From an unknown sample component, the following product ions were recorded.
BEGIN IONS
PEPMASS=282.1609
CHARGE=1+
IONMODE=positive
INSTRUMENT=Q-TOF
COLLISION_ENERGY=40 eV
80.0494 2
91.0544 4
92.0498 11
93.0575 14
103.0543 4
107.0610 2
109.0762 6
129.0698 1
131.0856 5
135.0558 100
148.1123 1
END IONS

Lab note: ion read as [M+H]+, so M = 282.1609 - 1.0073 = 281.1536 Da.
Considering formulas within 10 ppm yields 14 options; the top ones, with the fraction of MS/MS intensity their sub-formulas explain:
C14H20FN3O2 -1.2 ppm, 100%
C9H21ClFN7 +1.9 ppm, 80%
C17H19N3O +2.9 ppm, 100%
C14H23N3OS -9.1 ppm, 100%
Coverage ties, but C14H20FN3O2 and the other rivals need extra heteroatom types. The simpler C17H19N3O is right (+2.9 ppm; RDBE 10).
Major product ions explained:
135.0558 C7H7N2O+, loss of C10H13N
131.0856 C10H11+, loss of C7H9N3O
109.0762 C6H9N2+, loss of C11H11NO
93.0575 C6H7N+, loss of C11H13N2O
92.0498 C6H6N+, loss of C11H14N2O
Substructures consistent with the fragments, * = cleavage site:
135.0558 *C(=O)NCc1cccnc1
131.0856 *CC1(c2ccccc2)CC1
109.0762 *NCc1cccnc1
93.0575 *Cc1cccnc1
Final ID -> O=C(NCc1cccnc1)NCC1(c2ccccc2)CC1 | C17H19N3O
